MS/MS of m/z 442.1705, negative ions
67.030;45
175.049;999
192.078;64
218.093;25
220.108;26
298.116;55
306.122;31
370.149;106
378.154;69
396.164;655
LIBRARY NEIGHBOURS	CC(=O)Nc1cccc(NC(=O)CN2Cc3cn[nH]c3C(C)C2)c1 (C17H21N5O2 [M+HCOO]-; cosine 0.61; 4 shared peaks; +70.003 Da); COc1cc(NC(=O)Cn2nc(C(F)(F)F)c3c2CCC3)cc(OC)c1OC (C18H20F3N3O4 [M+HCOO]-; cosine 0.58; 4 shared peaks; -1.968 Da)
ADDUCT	[M+HCOO]-
CANDIDATE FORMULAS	C18H22F3N5O2 (-0.7 ppm), C13H23ClF3N9 (+1.5 ppm), C20H23N5O4 (-6.8 ppm); 90 CHNOPSFCl formulas within 10 ppm
FORMULA	C18H22F3N5O2
FRAGMENTS	396.164 C18H21F3N5O2-; 378.154 C18H19F3N5O-; 370.149 C16H19F3N5O2-; 192.078 C9H10N3O2-; 175.049 C7H6F3N2-
SMILES	Cc1cc(C(F)(F)F)cc(NCC2CC(c3nnc4n3CCOC4)CC2O)n1
INSTRUMENT	Bruker timsTOF Pro 2
COLLISION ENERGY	40 eV
CCS	198.8
